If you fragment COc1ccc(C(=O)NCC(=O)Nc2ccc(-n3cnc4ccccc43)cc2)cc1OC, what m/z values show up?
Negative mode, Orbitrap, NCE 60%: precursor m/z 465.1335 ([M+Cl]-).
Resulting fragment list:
123.0086|0.10
150.0321|0.06
178.0509|0.07 C9H8NO3-
181.0774|0.04
190.0146|0.23
205.0381|0.26
207.0804|0.05
208.0882|1.00 C13H10N3-
